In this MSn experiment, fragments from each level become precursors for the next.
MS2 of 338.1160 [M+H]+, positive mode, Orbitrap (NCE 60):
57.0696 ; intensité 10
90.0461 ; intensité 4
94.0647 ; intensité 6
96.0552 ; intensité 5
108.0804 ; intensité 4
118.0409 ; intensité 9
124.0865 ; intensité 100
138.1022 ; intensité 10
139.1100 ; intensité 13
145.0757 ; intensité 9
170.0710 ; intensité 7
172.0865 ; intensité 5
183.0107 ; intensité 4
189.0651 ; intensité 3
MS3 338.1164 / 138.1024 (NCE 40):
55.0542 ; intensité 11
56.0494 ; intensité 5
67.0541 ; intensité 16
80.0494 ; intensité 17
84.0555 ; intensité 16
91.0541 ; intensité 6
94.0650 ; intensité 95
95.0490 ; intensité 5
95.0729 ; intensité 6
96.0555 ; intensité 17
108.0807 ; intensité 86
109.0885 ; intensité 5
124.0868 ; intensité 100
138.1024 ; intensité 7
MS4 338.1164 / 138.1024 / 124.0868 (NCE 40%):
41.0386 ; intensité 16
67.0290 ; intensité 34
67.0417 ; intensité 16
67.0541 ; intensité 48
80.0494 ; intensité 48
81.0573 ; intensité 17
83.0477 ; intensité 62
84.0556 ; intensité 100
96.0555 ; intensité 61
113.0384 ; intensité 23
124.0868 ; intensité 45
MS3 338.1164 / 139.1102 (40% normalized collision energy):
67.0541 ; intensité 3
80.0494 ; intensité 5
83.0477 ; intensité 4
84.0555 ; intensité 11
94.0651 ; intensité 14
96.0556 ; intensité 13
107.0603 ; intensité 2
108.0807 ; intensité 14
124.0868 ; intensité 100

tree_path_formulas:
C15H20N3O4S+, minus C8H8O4S gives C7H12N3+, minus CH2 gives C6H10N3+
C15H20N3O4S+, minus C8H7O4S gives C7H13N3+
FORMULA: C15H19N3O4S
SMILES: Cc1ccc(S(=O)(=O)Nc2cc(C(C)(C)C)[nH]n2)cc1C(=O)O
NAME: 5-[(3-tert-butyl-1H-pyrazol-5-yl)sulfamoyl]-2-methylbenzoic acid
